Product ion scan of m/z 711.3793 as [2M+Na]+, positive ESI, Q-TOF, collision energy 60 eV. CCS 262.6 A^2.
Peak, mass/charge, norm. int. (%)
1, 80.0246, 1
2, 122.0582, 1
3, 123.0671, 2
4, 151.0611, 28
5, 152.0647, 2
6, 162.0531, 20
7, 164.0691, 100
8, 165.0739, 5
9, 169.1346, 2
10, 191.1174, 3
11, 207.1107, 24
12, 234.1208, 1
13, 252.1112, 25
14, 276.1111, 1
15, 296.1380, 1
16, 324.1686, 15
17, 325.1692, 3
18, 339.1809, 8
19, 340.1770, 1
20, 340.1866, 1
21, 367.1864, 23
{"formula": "C17H24N6O2", "fragments": "367.1864 C17H24N6NaO2+, 207.1107 C9H16N2NaO2+, 164.0691 C7H11NNaO2+, 162.0531 C7H9NNaO2+, 151.0611 C6H7N4O+", "groups": "amide; alcohol; benzene ring; piperidine", "smiles": "Cc1ccc(-n2nnnc2N2CCCC(O)(CC(=O)N(C)C)C2)cc1"}
